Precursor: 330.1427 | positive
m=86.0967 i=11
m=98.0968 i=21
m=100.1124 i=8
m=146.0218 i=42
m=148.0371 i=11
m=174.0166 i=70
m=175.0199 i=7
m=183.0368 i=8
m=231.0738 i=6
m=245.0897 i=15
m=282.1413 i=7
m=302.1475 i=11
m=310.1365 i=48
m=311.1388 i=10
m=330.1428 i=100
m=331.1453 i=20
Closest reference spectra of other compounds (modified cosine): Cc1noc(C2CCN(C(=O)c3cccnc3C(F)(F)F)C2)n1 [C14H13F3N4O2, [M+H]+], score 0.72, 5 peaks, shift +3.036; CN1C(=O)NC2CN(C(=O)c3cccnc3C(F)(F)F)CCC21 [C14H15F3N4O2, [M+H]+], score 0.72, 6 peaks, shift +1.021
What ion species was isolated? [M+H]+
Assigned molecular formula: C15H18F3N3O2
Product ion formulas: 310.1365 C15H18F2N3O2+, 174.0166 C7H3F3NO+, 146.0218 C6H3F3N+
Structural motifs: amide, lactam, pyridine, trifluoromethyl
Structural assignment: C(C)CN1CCCN(C(=O)c2ccncc2C(F)(F)F)CC1=O
Instrument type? Bruker timsTOF Pro 2
Which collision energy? 20/40/60 eV combined
Collision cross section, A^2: 166.9
